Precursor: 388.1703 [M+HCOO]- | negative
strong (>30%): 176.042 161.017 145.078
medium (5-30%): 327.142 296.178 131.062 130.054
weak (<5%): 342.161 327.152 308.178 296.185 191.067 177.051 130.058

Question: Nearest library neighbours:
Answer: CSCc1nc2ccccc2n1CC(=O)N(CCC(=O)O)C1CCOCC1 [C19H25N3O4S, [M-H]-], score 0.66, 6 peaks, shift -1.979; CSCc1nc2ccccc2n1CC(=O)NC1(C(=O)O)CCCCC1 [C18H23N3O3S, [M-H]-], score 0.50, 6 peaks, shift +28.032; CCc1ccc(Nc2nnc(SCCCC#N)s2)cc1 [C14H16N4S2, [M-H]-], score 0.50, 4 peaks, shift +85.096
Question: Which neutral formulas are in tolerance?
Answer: C19H25N3OS (+0.8 ppm), C21H26ClNO (+5.3 ppm), C14H31FNO3PS (-7.4 ppm); 43 CHNOPSFCl formulas within 10 ppm
Question: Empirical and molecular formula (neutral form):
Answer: C19H25N3OS
Question: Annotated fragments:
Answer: 176.042 C9H8N2S-; 161.017 C8H5N2S-; 145.078 C9H9N2-
Question: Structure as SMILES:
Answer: CSCc1nc2ccccc2n1CC(=O)NCCC1=CCCCC1
Question: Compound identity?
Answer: N-[2-(cyclohex-1-en-1-yl)ethyl]-2-{2-[(methylsulfanyl)methyl]-1H-1,3-benzodiazol-1-yl}acetamide
Question: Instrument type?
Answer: Bruker timsTOF Pro 2
Question: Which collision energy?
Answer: 40 eV
Question: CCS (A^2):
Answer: 193.1
